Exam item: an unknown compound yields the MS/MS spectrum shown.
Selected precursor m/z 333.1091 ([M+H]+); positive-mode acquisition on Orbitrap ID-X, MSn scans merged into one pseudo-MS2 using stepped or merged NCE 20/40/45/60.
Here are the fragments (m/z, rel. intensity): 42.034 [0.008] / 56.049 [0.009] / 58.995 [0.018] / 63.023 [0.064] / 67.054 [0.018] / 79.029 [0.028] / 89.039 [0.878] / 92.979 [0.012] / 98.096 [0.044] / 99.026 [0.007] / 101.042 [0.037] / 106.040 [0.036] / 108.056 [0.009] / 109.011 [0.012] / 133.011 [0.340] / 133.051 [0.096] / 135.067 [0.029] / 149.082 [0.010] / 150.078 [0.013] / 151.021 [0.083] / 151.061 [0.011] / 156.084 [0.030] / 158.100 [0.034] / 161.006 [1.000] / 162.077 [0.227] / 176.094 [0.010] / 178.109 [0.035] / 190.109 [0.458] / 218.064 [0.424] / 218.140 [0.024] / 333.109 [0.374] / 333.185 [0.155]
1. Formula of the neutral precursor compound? C17H20N2OS2
2. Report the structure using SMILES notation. O=C(NCCCN1CC2CC1CS2)c1cc2ccccc2s1
